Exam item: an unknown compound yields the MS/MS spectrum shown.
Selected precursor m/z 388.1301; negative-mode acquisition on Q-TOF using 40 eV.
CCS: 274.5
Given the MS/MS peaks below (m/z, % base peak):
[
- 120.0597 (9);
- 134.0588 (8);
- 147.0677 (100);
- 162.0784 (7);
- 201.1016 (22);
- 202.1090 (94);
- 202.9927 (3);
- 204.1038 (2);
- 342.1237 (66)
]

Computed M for [M+HCOO]-: 388.1301 - 44.9982 = 343.1319
Taking C16H18ClN7 from the 58 candidates at 10 ppm (+2.0 ppm error, RDBE 11).
How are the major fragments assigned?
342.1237 C16H17ClN7-, loss of formic acid from the adduct (CH2O2)
202.1090 C10H12N5-, loss of C7H7ClN2O2
162.0784 C7H8N5-, loss of C10H11ClN2O2
147.0677 C7H7N4-, loss of C10H12ClN3O2
Structural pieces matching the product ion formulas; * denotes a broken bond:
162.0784 *Nc1ccc2nnc(CC)n2n1
147.0677 *c1ccc2nnc(CC)n2n1
Candidate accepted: CCc1nnc2ccc(NC3CCN(c4ncccc4Cl)C3)nn12, C16H18ClN7.
